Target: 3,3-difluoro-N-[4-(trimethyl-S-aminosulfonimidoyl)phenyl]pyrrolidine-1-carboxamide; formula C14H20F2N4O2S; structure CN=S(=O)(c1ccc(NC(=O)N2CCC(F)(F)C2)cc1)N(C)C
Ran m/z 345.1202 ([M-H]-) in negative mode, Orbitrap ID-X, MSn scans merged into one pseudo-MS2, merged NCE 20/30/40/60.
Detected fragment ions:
345.1196|100 <C14H19F2N4O2S->, 325.1137|71 <C14H18FN4O2S->, 253.1030|46, 233.0967|46, 147.0563|43 <C8H7N2O->, 92.0502|24 <C6H6N->, 104.0381|19 <C6H4N2->, 91.0424|18, 204.0701|14 <C11H9FN2O->, 224.0763|13, 131.0614|12 <C8H7N2->, 66.0346|11 <C4H4N->
